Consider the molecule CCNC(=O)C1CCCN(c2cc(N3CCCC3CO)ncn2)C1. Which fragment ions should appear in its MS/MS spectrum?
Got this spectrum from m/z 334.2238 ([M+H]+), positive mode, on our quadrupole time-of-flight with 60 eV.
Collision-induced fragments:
Big peaks, > 30 %: 161.086,177.114 [C9H13N4+],189.114 [C10H13N4+],203.129 [C11H15N4+],207.125 [C10H15N4O+],215.130 [C12H15N4+],233.140 [C12H17N4O+],261.171 [C14H21N4O+]
Collision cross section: 182.7
